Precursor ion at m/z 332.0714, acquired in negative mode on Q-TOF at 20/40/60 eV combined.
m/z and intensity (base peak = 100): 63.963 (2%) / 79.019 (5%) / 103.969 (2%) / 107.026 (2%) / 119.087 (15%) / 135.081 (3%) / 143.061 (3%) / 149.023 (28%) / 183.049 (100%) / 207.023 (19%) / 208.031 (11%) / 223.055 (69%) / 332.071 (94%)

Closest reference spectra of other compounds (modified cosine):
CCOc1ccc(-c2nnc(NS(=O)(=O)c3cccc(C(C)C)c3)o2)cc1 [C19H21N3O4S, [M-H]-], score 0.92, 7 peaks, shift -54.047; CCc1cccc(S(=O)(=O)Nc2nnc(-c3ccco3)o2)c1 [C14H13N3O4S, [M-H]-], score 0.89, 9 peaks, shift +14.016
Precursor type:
[M-H]-
What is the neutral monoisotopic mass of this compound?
333.0783
Give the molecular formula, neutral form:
C15H15N3O4S
Give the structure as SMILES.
CC(C)c1ccc(S(=O)(=O)Nc2nnc(-c3ccco3)o2)cc1
